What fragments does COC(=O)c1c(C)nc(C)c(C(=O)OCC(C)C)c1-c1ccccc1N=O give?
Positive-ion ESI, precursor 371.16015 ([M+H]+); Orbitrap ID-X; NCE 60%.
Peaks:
above 30% of base peak:
239.08199 254.08165 270.07690 284.09271
5-30%:
226.08668 236.07115 252.06599 253.09775
